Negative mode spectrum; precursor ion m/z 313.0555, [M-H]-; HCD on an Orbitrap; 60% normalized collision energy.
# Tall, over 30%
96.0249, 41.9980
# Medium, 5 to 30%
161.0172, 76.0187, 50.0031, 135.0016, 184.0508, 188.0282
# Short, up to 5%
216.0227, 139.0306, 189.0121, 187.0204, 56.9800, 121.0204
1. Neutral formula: C15H11FN4OS
2. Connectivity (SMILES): s1ccc(-c2nccnc2CNC(=O)c2cncc(F)c2)c1
